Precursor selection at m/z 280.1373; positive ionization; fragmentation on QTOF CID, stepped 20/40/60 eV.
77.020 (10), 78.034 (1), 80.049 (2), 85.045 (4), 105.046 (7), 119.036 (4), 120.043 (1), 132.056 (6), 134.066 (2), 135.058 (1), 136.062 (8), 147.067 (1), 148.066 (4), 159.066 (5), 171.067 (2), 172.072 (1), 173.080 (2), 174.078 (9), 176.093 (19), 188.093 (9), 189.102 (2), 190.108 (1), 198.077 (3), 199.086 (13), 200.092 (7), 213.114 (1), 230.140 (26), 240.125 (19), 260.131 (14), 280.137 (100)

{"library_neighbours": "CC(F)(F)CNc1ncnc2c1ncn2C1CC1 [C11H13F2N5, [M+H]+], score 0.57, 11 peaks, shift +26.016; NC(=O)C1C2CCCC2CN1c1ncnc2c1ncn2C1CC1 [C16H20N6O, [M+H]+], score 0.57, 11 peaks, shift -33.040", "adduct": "[M+H]+", "candidate_formulas": "C13H15F2N5 (+1.7 ppm), C15H21NO2S (+2.6 ppm), C10H22ClN5S (+5.7 ppm); 13 CHNOPSFCl formulas within 10 ppm", "formula": "C13H15F2N5", "groups": "imidazole, pyrimidine", "smiles": "CC1(CNc2ncnc3c2ncn3C2CC2)CC1(F)F", "name": "9-cyclopropyl-N-[(2,2-difluoro-1-methylcyclopropyl)methyl]-9H-purin-6-amine"}
